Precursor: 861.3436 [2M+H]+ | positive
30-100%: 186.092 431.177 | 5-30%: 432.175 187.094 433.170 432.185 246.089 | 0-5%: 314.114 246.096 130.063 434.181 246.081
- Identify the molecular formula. C21H26N4O4S
- Assign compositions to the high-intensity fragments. 186.092 C12H12NO+
- Identify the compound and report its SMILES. Cc1noc(C)c1S(=O)(=O)N1CCN(C(=O)CCCc2c[nH]c3ccccc23)CC1
- Instrument: Bruker timsTOF Pro 2
- CE: stepped 20/40/60 eV
- CCS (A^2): 289.2
